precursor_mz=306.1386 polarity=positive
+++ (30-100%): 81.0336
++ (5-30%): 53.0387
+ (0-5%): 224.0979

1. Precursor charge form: [M+H]+
2. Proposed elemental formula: C14H19N5OS
3. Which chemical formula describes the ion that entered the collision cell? C14H20N5OS+
4. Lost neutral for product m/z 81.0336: C9H15N5S
5. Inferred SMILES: Nc1nc(CSCc2ccco2)nc(N2CCCCC2)n1
6. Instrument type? Orbitrap ID-X
7. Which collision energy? NCE 60
